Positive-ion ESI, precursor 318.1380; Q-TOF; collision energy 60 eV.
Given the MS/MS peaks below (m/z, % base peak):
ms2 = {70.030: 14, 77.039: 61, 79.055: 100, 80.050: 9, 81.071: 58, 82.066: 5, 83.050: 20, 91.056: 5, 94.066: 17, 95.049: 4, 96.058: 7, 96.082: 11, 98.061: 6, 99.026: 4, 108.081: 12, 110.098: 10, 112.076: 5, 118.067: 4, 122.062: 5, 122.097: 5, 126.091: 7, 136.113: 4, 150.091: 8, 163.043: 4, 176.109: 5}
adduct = [M+H]+
formula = C14H23NO5S
smiles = CCC1(C(=O)N2CCOC3(CCS(=O)(=O)CC3)C2)COC1
name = 4-(3-ethyloxetane-3-carbonyl)-1-oxa-9lambda6-thia-4-azaspiro[5.5]undecane-9,9-dione
